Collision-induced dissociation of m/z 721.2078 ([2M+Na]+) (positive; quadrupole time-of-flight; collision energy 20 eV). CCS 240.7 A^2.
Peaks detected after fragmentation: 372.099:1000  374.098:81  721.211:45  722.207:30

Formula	C16H19N3O4S
